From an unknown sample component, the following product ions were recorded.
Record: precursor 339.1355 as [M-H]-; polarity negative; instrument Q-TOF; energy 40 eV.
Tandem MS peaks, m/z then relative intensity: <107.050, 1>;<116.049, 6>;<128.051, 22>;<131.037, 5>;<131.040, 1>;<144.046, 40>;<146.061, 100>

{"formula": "C19H20N2O4", "smiles": "COc1ccc(CNC(=O)C2CC(=O)Nc3ccccc32)c(OC)c1"}
